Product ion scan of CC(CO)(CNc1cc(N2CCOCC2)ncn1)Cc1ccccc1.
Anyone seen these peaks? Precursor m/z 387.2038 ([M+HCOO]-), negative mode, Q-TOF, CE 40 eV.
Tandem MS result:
{"peaks": [[110.0354,0.093],[135.0679,0.020,"C6H7N4-"],[147.0818,0.209,"C10H11O-"],[149.0830,0.035,"C7H9N4-"],[179.0937,1.000,"C8H11N4O-"],[272.1405,0.053],[341.1979,0.387,"C19H25N4O2-"]]}
CCS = 199.8
